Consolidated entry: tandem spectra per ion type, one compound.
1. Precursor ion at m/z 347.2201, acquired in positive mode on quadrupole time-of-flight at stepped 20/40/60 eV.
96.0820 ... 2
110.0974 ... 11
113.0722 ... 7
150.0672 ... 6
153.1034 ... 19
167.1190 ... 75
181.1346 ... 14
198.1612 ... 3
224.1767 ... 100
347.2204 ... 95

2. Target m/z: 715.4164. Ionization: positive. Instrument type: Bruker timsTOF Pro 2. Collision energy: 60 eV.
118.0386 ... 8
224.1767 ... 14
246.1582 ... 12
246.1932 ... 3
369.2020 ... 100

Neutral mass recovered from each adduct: 346.2128 from 347.2201 as [M+H]+; 346.2136 from 715.4164 as [2M+Na]+.
Formula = C17H26N6O2
Fragments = from the [2M+Na]+ precursor, 369.2020 C17H26N6NaO2+; 246.1582 C12H21N3NaO+; 224.1767 C12H22N3O+; 118.0386 C4H5N3Na+
Name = 2-[4-(3-ethyl-2-oxoimidazolidin-1-yl)piperidin-1-yl]-N-(pyrimidin-2-yl)propanamide
Smiles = CCN1CCN(C2CCN(C(C)C(=O)Nc3ncccn3)CC2)C1=O
